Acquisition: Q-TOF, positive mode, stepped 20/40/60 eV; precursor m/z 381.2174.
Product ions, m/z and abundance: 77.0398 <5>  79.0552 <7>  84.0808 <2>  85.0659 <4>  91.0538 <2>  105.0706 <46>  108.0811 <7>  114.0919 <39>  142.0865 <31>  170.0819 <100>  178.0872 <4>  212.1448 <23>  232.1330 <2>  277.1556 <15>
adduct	[M+H]+
neutral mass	380.2100
formula	C23H28N2O3
fragments	277.1556 C15H21N2O3+; 212.1448 C15H18N+; 170.0819 C8H12NO3+; 142.0865 C7H12NO2+; 114.0919 C6H12NO+; 108.0811 C7H10N+; 105.0706 C8H9+; 79.0552 C6H7+
diagnostic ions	77.0398 = phenyl
smiles	c1ccc(CN(C(=O)CN2CCCCC(O)C2=O)C(C)c2ccccc2)cc1
name	N-benzyl-2-(3-hydroxy-2-oxoazepan-1-yl)-N-[(1R)-1-phenylethyl]acetamide
